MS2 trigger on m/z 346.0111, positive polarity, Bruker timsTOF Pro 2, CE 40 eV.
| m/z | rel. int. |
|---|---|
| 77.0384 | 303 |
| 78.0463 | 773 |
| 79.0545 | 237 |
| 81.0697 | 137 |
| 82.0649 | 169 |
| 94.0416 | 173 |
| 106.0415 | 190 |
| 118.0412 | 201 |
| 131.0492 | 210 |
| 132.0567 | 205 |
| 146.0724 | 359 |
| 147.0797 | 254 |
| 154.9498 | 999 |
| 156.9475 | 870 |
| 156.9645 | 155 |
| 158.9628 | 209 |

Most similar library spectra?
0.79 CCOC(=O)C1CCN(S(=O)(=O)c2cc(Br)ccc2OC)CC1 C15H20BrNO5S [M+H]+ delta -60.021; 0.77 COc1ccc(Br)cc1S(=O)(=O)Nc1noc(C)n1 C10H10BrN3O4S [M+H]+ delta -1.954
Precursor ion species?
[M+H]+
Which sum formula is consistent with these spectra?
C13H16BrNO3S
Determine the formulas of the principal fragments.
154.9498 C6H4Br+, 106.0415 C7H6O+, 79.0545 C6H7+, 78.0463 C6H6+, 77.0384 C6H5+
Are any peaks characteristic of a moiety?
77.0384 = phenyl
Write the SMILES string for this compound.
O(C)c1ccc(Br)cc1S(=O)(=O)N(CC=C)CC=C
